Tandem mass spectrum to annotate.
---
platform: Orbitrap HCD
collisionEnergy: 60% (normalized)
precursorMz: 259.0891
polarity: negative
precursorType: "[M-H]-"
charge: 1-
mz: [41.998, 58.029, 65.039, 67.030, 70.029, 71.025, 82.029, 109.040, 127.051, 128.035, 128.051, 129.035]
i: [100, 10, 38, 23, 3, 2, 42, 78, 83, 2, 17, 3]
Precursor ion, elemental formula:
C11H13F2N2O3-
Annotate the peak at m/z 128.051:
C6H7FNO-
Which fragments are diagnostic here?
41.998 = cyanate
Molecular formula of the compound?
C11H14F2N2O3
Double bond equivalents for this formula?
5
What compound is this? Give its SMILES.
O=C1CCC(NC(=O)C2CCC(F)(F)C2)C(=O)N1
